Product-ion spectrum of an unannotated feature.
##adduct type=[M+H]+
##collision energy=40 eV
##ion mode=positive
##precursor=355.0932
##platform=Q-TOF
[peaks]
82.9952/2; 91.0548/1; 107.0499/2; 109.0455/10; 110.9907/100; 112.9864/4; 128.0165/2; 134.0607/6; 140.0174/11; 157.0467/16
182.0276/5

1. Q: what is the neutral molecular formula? C16H16F2N2O3S
2. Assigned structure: O=C(CCNC(=O)c1ccsc1)NCc1ccccc1OC(F)F
3. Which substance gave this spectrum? N-{[2-(difluoromethoxy)phenyl]methyl}-3-[(thiophen-3-yl)formamido]propanamide
